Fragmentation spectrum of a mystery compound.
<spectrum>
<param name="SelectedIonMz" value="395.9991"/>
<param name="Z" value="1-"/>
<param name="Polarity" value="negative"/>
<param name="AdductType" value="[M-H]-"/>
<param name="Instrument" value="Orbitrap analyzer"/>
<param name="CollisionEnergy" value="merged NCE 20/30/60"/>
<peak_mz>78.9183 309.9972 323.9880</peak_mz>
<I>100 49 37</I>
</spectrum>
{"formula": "C18H12BrN3O3", "name": "BIO-Acetoxime", "smiles": "C(C)(=O)ON=C1C(c2c(O)[nH]c3cc(Br)ccc23)=Nc2ccccc21"}
